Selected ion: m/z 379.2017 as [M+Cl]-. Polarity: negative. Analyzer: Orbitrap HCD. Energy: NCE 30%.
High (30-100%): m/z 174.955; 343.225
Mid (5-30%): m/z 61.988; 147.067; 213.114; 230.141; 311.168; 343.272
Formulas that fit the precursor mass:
C18H28N6O (-0.5 ppm), C18H36N2S2 (+0.9 ppm), C10H30ClFN10 (-1.3 ppm), C23H30F2 (+2.2 ppm), C13H28F4N6 (+3.3 ppm); 9 CHNOPSFCl formulas within 5 ppm
Proposed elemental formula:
C18H28N6O
What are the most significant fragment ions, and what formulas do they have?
343.225 C18H27N6O-, 213.114 C12H13N4-, 147.067 C7H7N4-
What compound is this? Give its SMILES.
CCN(CC)CC(=O)NCC1CC(Nc2ncnc3cc(C)[nH]c23)C1
